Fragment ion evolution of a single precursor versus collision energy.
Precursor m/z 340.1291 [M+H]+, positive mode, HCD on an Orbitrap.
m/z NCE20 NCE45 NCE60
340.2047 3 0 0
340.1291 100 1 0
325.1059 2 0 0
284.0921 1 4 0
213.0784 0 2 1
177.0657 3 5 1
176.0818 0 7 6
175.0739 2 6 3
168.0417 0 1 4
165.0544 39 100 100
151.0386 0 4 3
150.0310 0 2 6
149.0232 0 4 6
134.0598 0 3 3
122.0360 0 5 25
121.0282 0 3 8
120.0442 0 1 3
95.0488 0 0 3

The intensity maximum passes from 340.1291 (C18H18N3O4+) at low energy to 165.0544 (C9H9O3+) at high energy.
Which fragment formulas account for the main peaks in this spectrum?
165.0544 C9H9O3+
Candidate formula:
C18H17N3O4
Resolved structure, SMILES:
COc1cccc(C(=O)Nc2ccc(-c3nnc(C)o3)cc2)c1OC
